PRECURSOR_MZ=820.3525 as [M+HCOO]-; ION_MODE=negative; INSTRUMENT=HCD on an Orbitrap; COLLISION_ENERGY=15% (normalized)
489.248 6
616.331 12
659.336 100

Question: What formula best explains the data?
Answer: C40H53N7O5S2
Question: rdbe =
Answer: 18
Question: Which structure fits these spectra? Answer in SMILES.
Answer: CC(C)c1nc(CN(C)C(=O)NC(CCN2CCOCC2)C(=O)NC(CCC(Cc2ccccc2)NC(=O)OCc2cncs2)Cc2ccccc2)cs1
Question: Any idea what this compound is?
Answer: Cobicistat
